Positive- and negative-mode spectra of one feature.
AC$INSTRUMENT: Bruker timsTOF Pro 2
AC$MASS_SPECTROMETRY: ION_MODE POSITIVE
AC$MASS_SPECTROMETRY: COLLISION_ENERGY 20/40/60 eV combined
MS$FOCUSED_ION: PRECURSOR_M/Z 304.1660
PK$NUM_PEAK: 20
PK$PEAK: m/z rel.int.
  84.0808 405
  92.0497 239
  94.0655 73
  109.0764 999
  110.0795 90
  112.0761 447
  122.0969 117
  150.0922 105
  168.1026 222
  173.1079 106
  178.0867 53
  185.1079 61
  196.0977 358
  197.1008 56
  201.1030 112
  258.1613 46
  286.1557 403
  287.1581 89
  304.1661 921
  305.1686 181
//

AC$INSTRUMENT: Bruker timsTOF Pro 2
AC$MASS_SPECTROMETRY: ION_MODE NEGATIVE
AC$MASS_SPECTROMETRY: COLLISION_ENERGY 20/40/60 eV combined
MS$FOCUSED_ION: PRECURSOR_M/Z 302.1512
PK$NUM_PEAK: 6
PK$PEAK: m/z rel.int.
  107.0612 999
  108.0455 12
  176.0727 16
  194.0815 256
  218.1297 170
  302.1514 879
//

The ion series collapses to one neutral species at 303.1587 from 304.1660 as [M+H]+, 303.1585 from 302.1512 as [M-H]-.
{"formula": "C16H21N3O3", "fragments": "from the [M+H]+ precursor, 286.1557 C16H20N3O2+; 196.0977 C10H14NO3+; 112.0761 C6H10NO+; 109.0764 C6H9N2+; 84.0808 C5H10N+", "smiles": "Cc1ccnc(NC(=O)C2CCN(C(=O)C3(O)CC3)CC2)c1"}
